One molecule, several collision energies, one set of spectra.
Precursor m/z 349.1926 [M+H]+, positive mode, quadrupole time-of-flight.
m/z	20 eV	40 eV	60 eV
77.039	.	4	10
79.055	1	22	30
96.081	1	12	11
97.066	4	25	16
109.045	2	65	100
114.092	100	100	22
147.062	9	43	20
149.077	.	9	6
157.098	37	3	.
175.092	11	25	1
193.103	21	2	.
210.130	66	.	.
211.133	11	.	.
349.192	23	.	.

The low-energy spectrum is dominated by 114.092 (C6H12NO+), the high-energy spectrum by 109.045 (C7H6F+).
Which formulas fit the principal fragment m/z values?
210.130 C12H17FNO+, 193.103 C12H14FO+, 175.092 C12H12F+, 157.098 C7H13N2O2+, 147.062 C10H8F+, 114.092 C6H12NO+, 109.045 C7H6F+, 97.066 C6H9O+
Predicted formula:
C19H25FN2O3
Putative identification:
1-{4-[(4-fluorophenyl)methyl]oxan-4-yl}-3-[(1S,2R,4R)-7-oxabicyclo[2.2.1]heptan-2-yl]urea
In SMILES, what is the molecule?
O=C(NC1CC2CCC1O2)NC1(Cc2ccc(F)cc2)CCOCC1
